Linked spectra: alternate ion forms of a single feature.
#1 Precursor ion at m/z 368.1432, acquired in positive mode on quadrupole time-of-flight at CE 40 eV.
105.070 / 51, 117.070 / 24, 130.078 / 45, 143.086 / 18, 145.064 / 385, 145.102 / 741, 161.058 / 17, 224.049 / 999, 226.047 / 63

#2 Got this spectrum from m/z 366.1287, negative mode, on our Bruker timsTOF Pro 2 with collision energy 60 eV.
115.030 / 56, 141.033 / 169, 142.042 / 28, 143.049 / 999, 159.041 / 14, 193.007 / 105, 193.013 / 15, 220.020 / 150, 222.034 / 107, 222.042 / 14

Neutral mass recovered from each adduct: 367.1359 from 368.1432 as [M+H]+; 367.1360 from 366.1287 as [M-H]-.
1. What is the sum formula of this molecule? C20H21N3O2S
2. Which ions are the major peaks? from the [M+H]+ precursor, 145.102 C11H13+; 130.078 C10H10+; 105.070 C8H9+
3. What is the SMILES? c1cc(C)cc2c1CCCC2Nc1ncnc2ccc(S(C)(=O)=O)cc12
